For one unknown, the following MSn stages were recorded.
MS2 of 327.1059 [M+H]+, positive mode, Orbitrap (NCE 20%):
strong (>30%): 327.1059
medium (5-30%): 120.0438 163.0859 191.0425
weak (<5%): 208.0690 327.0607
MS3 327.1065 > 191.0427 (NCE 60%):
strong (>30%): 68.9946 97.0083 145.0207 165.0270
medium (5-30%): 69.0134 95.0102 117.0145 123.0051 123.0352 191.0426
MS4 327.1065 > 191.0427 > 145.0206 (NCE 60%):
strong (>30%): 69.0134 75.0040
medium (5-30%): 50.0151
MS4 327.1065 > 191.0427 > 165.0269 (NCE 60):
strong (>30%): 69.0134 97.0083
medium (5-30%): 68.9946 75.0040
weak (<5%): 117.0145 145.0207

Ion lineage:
C14H14F3N4O2+ -(C7H8N2O)-> C7H6F3N2O+ -(C2H3F)-> C5H3F2N2O+
C14H14F3N4O2+ -(C7H8N2O)-> C7H6F3N2O+ -(C2H2)-> C5H4F3N2O+
Question: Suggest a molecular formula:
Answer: C14H13F3N4O2
Question: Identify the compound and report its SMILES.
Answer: FC(F)(F)c1ccc(=O)n(CCNC(=O)Cc2cccnc2)n1
